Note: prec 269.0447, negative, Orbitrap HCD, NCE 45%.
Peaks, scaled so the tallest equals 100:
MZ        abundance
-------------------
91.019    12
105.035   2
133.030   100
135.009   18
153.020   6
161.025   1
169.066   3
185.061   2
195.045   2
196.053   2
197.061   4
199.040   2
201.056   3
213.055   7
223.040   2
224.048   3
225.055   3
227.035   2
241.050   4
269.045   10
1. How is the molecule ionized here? [M-H]-
2. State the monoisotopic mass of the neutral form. 270.0528
3. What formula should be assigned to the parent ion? C15H9O5-
4. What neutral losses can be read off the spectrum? CO (carbon monoxide) to 241.050
5. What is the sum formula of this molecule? C15H10O5
6. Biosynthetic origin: Shikimates and Phenylpropanoids; Flavonoids
7. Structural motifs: phenol, benzene ring
8. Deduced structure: O=c1cc(-c2ccc(O)c(O)c2)oc2cc(O)ccc12
9. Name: 7,3',4'-Trihydroxyflavone
10. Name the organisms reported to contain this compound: Vicia faba, Trigonella foenum-graecum, Sophora mollis, Baptisia simplicifolia and 23 more
